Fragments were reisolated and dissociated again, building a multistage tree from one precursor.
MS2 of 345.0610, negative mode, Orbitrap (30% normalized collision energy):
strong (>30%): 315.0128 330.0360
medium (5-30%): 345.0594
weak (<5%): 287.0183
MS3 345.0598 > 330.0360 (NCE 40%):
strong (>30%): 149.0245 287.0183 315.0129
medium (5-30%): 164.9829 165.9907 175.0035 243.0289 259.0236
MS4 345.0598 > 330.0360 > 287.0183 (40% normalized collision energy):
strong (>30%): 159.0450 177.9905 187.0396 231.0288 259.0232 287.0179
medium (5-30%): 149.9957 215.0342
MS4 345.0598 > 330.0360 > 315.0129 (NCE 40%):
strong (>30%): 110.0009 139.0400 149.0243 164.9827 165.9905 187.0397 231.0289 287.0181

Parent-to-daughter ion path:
C17H13O8- -(CH3)-> C16H10O8- -(C2H3O)-> C14H7O7-
C17H13O8- -(CH3)-> C16H10O8- -(CH3)-> C15H7O8-
ADDUCT	[M-H]-
FORMULA	C17H14O8
CLASS	Phenylpropanoids and polyketides > Flavonoids > O-methylated flavonoids
NP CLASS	Shikimates and Phenylpropanoids > Flavonoids
SMILES	COc1c(O)cc2oc(-c3ccc(O)c(O)c3)c(OC)c(=O)c2c1O
NAME	Axillarin
